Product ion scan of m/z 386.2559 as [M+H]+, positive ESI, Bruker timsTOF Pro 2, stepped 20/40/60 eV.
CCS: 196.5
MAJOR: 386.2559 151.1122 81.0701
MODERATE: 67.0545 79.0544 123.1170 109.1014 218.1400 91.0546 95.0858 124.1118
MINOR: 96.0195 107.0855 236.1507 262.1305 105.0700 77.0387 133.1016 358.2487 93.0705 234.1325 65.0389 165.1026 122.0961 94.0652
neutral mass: 385.2478
precursor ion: C21H32N5O2+
fragments: 151.1122 C10H15O+; 123.1170 C9H15+; 81.0701 C6H9+; 79.0544 C6H7+; 67.0545 C5H7+
formula: C21H31N5O2
rdbe: 9
groups: amide, piperidine
smiles: O=C(NC1(C2CCN(C(=O)C3(C4CCCCC4)CC3)CC2)CC1)c1c[nH]nn1
